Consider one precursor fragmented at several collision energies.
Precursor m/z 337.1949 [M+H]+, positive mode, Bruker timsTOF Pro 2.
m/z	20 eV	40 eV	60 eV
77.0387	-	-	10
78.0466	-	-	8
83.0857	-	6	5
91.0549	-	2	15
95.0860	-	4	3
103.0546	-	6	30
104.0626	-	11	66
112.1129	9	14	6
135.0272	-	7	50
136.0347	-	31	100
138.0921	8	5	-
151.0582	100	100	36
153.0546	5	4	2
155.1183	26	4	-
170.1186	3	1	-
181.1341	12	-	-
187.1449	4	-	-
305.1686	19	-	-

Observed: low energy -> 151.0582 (C9H11S+) base peak; high energy -> 136.0347 (C8H8S+) base peak.
FRAGMENTS	305.1686 C17H25N2OS+, 181.1341 C10H17N2O+, 155.1183 C8H15N2O+, 151.0582 C9H11S+, 136.0347 C8H8S+, 135.0272 C8H7S+, 112.1129 C7H14N+, 104.0626 C8H8+
FORMULA	C18H28N2O2S
SMILES	COC1(C)CCCN(C(=O)NC(C)c2ccc(SC)cc2)CC1
NAME	4-methoxy-4-methyl-N-[(1R)-1-[4-(methylsulfanyl)phenyl]ethyl]azepane-1-carboxamide
